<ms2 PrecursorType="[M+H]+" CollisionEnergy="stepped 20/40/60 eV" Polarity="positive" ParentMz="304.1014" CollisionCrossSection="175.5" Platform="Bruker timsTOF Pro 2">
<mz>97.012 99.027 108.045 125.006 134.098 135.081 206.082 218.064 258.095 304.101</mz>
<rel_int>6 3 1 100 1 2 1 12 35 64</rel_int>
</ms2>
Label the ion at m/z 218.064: C12H12NOS+
What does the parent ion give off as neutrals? CH2O2 (formic acid (or H2O + CO)) to 258.095
Formula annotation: C16H17NO3S
Annotated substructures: carboxylic acid; amide; benzene ring; thiophene
Connectivity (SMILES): Cc1ccc(C(=O)Nc2ccc(C(C)(C)C(=O)O)cc2)s1
